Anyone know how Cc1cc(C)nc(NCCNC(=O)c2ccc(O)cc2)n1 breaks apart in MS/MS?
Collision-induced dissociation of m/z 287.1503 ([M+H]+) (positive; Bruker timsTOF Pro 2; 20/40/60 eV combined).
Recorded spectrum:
strong (>30%): 121.029 [C7H5O2+] 150.103 [C8H12N3+] 164.071 [C9H10NO2+] 287.151 [C15H19N4O2+]
medium (5-30%): 65.039 [C5H5+] 93.034 [C6H5O+] 124.087 [C6H10N3+] 167.130 [C8H15N4+] 269.140 [C15H17N4O+]
weak (<5%): 107.061 [C6H7N2+]
